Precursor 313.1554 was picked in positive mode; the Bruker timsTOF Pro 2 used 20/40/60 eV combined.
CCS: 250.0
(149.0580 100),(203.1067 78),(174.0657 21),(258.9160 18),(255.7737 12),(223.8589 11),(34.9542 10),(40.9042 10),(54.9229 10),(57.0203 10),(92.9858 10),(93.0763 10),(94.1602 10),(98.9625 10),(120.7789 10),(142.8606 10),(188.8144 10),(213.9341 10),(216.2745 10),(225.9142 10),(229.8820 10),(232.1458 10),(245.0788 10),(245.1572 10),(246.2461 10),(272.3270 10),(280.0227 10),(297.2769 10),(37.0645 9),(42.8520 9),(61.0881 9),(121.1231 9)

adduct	[M+H]+
candidate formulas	C18H20N2O3 (+2.3 ppm), C15H27ClF2S (-2.8 ppm), C12H21N6O2P (+5.6 ppm), C18H20F4 (-6.4 ppm), C14H26ClFO4 (-7.2 ppm); 36 CHNOPSFCl formulas within 10 ppm
formula	C18H20N2O3
precursor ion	C18H21N2O3+
smiles	O=C(NC1(c2ccc3c(c2)OCCO3)CCCC1)c1ccc[nH]1
name	N-[1-(2,3-dihydro-1,4-benzodioxin-6-yl)cyclopentyl]-1H-pyrrole-2-carboxamide
